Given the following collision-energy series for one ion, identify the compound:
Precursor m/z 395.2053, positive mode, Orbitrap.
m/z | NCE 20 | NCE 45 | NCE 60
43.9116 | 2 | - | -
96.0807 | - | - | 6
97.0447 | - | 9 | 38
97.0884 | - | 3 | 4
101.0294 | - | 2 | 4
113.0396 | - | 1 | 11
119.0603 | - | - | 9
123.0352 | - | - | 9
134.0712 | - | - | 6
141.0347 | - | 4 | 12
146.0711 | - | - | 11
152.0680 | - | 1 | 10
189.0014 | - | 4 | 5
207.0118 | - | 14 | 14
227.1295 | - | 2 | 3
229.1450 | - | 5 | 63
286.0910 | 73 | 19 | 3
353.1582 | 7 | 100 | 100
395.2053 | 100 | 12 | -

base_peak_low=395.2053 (C20H26F3N4O+); base_peak_high=353.1582 (C17H20F3N4O+)
Which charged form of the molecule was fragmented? [M+H]+
What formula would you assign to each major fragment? 353.1582 C17H20F3N4O+; 229.1450 C13H17N4+; 146.0711 C8H8N3+
Provide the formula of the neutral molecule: C20H25F3N4O
Elucidated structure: CC(C)n1c(N2CC3CN(C(=O)CCC(F)(F)F)CC3C2)nc2ccccc21
